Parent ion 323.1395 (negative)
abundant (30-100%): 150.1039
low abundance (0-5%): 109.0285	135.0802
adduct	[M+Cl]-
neutral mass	288.1699
formula	C14H20N6O
fragments	150.1039 C8H12N3-, 135.0802 C7H9N3-
groups	urea, pyrazole, pyrimidine
smiles	Cn1cc(CNC(=O)Nc2cnc(C(C)(C)C)nc2)cn1
instrument	Orbitrap ID-X
collision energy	60% (normalized)
